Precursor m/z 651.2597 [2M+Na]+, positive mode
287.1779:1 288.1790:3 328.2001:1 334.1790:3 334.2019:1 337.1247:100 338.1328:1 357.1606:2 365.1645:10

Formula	C14H17F3N4O
Rdbe	7
Instrument	Bruker timsTOF Pro 2
Collision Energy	40 eV
Ccs	253.2
